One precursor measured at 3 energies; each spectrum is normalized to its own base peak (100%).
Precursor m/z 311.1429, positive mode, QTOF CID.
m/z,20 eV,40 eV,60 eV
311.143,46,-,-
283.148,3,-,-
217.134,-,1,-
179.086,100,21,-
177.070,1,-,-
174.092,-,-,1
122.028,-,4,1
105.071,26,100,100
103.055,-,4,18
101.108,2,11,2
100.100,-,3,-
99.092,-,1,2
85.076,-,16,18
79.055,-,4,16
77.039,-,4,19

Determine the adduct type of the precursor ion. [M+H]+. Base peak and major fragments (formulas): 105.071 C8H9+; 103.055 C8H7+; 101.108 C5H13N2+; 79.055 C6H7+; 77.039 C6H5+. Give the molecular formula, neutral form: C15H22N2O3S. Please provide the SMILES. Cc1cccc(CC(=O)N2CCN(S(C)(=O)=O)C(C)C2)c1. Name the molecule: 1-[(3S)-4-methanesulfonyl-3-methylpiperazin-1-yl]-2-(3-methylphenyl)ethan-1-one.
